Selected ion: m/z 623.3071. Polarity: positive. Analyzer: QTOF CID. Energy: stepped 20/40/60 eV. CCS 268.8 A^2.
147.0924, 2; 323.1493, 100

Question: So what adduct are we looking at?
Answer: [2M+Na]+
Question: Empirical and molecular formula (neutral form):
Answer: C16H20N4O2
Question: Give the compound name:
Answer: N-[cyclopropyl(4-methylpyrimidin-2-yl)methyl]-5-(propan-2-yl)-1,2-oxazole-3-carboxamide
Question: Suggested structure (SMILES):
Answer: Cc1ccnc(C(NC(=O)c2cc(C(C)C)on2)C2CC2)n1
